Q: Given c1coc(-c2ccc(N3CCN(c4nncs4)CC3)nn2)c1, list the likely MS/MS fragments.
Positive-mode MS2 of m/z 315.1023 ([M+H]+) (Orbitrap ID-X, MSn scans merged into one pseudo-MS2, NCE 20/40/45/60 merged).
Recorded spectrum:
strong (>30%): 188.0817 [C10H10N3O+] 214.0974 [C12H12N3O+] 315.1021 [C14H15N6OS+]
medium (5-30%): 128.0275 [C4H6N3S+] 133.0759 [C8H9N2+] 154.0431 [C6H8N3S+] 160.0868 [C9H10N3+]
weak (<5%): 145.0395 [C8H5N2O+]
